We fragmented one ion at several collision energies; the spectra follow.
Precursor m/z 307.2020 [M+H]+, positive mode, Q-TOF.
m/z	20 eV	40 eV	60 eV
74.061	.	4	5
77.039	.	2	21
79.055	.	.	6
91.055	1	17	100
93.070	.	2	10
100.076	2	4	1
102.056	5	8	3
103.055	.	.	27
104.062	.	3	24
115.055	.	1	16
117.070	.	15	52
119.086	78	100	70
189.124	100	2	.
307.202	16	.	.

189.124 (C8H17N2O3+) dominates at low energy and 91.055 (C7H7+) at high energy.
Q: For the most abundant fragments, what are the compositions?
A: 189.124 C8H17N2O3+, 119.086 C9H11+, 117.070 C9H9+, 115.055 C9H7+, 104.062 C8H8+, 103.055 C8H7+, 93.070 C7H9+, 91.055 C7H7+
Q: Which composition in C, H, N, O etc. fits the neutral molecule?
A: C17H26N2O3
Q: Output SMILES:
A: Cc1cccc(C(C)N2CCOC(CN(C)CC(=O)O)C2)c1
